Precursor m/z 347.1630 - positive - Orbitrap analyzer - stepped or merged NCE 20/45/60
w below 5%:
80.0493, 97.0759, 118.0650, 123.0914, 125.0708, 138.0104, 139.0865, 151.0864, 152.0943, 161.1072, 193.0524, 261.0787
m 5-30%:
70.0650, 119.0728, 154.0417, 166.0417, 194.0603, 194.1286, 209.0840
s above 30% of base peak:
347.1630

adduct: [M+H]+
neutral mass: 346.1560
precursor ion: C18H24ClN4O+
formula: C18H23ClN4O
smiles: CC(C)c1nc(=O)cc(CN2CCN(c3ccccc3Cl)CC2)[nH]1
name: 6-{[4-(2-chlorophenyl)piperazin-1-yl]methyl}-2-(propan-2-yl)-3,4-dihydropyrimidin-4-one
